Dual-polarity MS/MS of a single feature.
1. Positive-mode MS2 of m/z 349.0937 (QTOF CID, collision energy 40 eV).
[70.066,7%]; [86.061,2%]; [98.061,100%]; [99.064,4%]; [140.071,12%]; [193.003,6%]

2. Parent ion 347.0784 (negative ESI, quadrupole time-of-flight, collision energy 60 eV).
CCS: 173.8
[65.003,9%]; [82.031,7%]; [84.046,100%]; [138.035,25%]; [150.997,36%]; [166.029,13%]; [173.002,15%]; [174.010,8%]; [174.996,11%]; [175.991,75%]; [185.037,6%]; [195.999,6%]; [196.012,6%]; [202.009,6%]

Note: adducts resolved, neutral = 348.0864 from 349.0937 as [M+H]+, 348.0857 from 347.0784 as [M-H]-.
Formula	C15H16ClF3N2O2
Fragments	from the [M+H]+ precursor, 193.003 C8H5ClF3+, 140.071 C7H10NO2+, 98.061 C5H8NO+, 70.066 C4H8N+
Smiles	c1cc(C(NC(=O)CCN2CCCC2=O)C(F)(F)F)ccc1Cl
